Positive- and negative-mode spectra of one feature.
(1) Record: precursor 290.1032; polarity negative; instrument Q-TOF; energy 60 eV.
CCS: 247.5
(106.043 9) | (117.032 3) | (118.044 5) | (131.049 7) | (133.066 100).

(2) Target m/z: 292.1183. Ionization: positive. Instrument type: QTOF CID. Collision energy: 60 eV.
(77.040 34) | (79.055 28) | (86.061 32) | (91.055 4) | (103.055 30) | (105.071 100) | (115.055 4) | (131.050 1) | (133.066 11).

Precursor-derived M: 291.1105 from 290.1032 as [M-H]-, 291.1110 from 292.1183 as [M+H]+.
Which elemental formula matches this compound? C15H17NO5. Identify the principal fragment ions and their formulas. from the [M-H]- precursor, 133.066 C9H9O-, 131.049 C9H7O-, 118.044 C8H6O-, 106.043 C7H6O-. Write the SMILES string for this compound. O=C(O)C1COCCN1C(=O)C1COc2ccccc2C1.
